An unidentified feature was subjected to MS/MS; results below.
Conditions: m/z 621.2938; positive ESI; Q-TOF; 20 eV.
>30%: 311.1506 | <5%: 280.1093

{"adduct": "[2M+H]+", "neutral_mass": "310.1430", "fragments": "311.1506 C17H19N4O2+, 280.1093 C16H14N3O2+", "formula": "C17H18N4O2", "rdbe": "11", "groups": "amide; benzene ring; pyrimidine", "smiles": "CNC(=O)c1ccc(C)c(NC(=O)c2ccnc(C3CC3)n2)c1"}
